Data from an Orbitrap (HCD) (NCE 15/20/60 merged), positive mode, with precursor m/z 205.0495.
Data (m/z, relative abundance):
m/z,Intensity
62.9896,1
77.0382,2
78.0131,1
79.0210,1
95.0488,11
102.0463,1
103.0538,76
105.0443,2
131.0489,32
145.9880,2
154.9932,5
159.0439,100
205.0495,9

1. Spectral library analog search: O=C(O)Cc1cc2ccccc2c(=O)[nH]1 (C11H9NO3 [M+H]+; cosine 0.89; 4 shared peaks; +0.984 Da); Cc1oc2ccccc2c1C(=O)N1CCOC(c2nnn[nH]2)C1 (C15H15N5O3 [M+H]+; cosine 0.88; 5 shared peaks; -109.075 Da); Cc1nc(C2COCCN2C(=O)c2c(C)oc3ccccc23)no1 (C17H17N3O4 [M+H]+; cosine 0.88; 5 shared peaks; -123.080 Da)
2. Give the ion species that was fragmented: [M+H]+
3. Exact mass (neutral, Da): 204.0423
4. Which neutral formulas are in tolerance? C11H8O4 (-0.2 ppm), C9H10F2OS (+0.9 ppm), C6H9ClN4O2 (+4.0 ppm); 5 CHNOPSFCl formulas within 5 ppm
5. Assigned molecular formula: C11H8O4
6. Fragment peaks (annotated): 159.0439 C10H7O2+, 131.0489 C9H7O+, 103.0538 C8H7+
7. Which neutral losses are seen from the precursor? CH2O2 (formic acid (or H2O + CO)) to 159.0439
8. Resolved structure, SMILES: O=C(O)Cc1cc2ccccc2c(=O)o1
